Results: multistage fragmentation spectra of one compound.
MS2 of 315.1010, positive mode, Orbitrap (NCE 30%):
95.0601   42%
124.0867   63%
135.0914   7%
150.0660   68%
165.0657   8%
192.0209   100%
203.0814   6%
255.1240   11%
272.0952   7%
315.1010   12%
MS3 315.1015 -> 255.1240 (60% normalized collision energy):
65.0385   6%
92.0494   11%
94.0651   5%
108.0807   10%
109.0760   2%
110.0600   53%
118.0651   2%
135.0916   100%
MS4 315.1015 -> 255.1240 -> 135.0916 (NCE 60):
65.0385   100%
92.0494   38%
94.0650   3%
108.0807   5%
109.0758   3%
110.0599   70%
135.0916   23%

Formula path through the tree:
C16H16ClN4O+ -(C2HCl)-> C14H15N4O+
Question: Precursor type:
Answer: [M+H]+
Question: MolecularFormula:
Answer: C16H15ClN4O
Question: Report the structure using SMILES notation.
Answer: Cc1cc(Cl)cc2cc(C(=O)N3Cc4cnn(C)c4C3)[nH]c12
